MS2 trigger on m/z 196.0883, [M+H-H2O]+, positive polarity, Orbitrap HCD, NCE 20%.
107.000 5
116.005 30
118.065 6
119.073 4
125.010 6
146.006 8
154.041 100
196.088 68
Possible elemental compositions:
C9H12FN3O2 (+1.1 ppm), C10H16NO2P (-1.3 ppm), C11H16ClNO (-2.1 ppm); 4 CHNOPSFCl formulas within 5 ppm
What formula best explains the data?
C11H16ClNO
Neutral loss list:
C3H6 (propene) to 154.041
Which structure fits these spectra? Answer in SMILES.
CC(C)NCC(O)c1ccccc1Cl
Structure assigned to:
Clorprenaline
